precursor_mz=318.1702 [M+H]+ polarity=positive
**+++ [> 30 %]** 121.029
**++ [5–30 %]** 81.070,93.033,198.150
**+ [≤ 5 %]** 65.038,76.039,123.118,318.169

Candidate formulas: C18H23NO4 (+0.7 ppm), C11H23N7O2S (-1.5 ppm), C10H24FN3O7 (+9.8 ppm); 27 CHNOPSFCl formulas within 10 ppm. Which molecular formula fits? C18H23NO4. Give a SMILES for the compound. c1(C(=O)OCC(=O)NC(C)C2CC3CCC2C3)ccccc1O. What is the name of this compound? [(1-{bicyclo[2.2.1]heptan-2-yl}ethyl)carbamoyl]methyl 2-hydroxybenzoate. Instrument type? Bruker timsTOF Pro 2. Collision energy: 20/40/60 eV combined. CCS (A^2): 179.4.
